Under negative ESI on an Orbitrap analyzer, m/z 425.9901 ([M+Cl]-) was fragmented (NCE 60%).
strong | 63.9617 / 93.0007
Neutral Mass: 391.0205
Formula: C14H12ClF2N3O4S
Smiles: c1cc(OC(F)F)ccc1NC(=O)c1nc(S(=O)(=O)CC)ncc1Cl
